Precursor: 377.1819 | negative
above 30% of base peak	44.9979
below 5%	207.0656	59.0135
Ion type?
[M+HCOO]-
Determine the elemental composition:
C16H28O7
Annotated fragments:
44.9979 CHO2-
Fingerprint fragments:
59.0135 = acetate or sugar cross-ring ion
Calc. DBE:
3
Does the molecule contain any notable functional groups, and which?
alcohol, glycoside
Assigned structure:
CC1(C)OC2(C)CCC1CC2OC1OC(CO)C(O)C(O)C1O
Name:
(1R,4S,6R)-1,3,3-Trimethyl-2-oxabicyclo[2.2.2]oct-6-yl beta-D-glucopyranoside
It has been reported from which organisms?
Atractylodes lancea, Atractylodes japonica, among others
Instrument:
Orbitrap ID-X
Which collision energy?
60% (normalized)
